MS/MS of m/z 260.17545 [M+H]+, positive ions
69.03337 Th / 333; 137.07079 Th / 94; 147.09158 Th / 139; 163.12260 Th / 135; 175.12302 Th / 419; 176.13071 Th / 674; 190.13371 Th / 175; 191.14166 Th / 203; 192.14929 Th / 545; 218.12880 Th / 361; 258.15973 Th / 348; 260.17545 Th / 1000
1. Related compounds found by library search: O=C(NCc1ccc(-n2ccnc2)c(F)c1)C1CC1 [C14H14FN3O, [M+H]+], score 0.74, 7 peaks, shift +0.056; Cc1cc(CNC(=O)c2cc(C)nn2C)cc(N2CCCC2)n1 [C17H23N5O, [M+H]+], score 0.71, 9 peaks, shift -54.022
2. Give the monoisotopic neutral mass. 259.1685
3. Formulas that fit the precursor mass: C15H21N3O (-1.1 ppm), C10H21F4N3 (+3.9 ppm), C8H18FN9 (+4.8 ppm)
4. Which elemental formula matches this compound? C15H21N3O
5. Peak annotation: 192.14929 C11H18N3+; 176.13071 C11H16N2+; 175.12302 C11H15N2+
6. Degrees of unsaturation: 7
7. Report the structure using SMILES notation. Cc1cc(CNC(=O)C2CC2)cc(N2CCCC2)n1
8. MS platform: Orbitrap ID-X
9. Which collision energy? 45% (normalized)
